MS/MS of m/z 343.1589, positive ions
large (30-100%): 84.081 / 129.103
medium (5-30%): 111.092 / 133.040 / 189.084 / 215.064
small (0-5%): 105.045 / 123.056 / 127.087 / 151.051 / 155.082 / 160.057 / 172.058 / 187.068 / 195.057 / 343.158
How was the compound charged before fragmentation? [M+H]+
Mass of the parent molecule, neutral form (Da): 342.1503
Elemental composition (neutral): C15H20F2N4O3
What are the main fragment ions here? 215.064 C9H9F2N2O2+, 129.103 C6H13N2O+, 84.081 C5H10N+
In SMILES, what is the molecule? CC1CCNC(=O)C1NC(=O)NCc1ccnc(OCC(F)F)c1
Instrument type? Bruker timsTOF Pro 2
CE: 20/40/60 eV combined
